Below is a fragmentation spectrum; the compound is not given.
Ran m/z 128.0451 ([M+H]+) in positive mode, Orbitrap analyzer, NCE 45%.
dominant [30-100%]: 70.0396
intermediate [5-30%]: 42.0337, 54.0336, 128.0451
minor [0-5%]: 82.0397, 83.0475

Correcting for [M+H]+, the parent compound comes out at 128.0451 - 1.0073 = 127.0378 Da.
C4H5N3O2 is the only composition matching at 5 ppm (delta -2.8 ppm, RDBE 4).
Taking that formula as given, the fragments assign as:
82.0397 C3H4N3+, loss of formic acid (or H2O + CO) (CH2O2)
70.0396 C2H4N3+, loss of C2H2O2
Structural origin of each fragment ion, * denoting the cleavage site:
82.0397 *Cn1ccnn1
70.0396 *n1ccnn1
The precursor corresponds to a C4H5N3O2 species with structure O=C(O)Cn1ccnn1.
